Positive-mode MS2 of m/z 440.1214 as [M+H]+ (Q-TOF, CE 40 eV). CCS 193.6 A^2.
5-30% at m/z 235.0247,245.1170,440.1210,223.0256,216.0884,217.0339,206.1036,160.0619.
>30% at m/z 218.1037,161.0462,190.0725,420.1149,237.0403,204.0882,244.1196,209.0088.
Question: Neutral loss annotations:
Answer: FH (hydrogen fluoride) to 420.1149
Question: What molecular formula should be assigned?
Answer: C18H17ClF3N7O
Question: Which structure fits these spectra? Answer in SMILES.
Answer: Cc1ccnc2nc(C(=O)N3CCCN(c4ncc(C(F)(F)F)cc4Cl)CC3)nn12
